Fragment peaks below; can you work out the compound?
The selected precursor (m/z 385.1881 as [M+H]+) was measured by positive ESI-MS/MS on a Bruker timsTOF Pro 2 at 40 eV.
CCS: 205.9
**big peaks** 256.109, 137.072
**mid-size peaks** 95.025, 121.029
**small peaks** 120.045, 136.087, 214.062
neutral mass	384.1798
precursor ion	C20H25N4O4+
formula	C20H24N4O4
rdbe	11
groups	carboxylic acid, amide, benzene ring, piperidine, pyrazole
name	1-{4-[1-(propan-2-yl)-1H-pyrazole-3-amido]benzoyl}piperidine-4-carboxylic acid
smiles	CC(C)n1ccc(C(=O)Nc2ccc(C(=O)N3CCC(C(=O)O)CC3)cc2)n1
